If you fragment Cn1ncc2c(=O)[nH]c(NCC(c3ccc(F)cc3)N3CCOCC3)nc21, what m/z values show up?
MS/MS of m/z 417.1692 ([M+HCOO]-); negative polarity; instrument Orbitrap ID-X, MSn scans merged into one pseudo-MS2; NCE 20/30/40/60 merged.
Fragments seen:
41.014(232),
41.998(30),
106.029(64),
121.052(41),
149.034(31),
164.058(1000),
371.163(124)
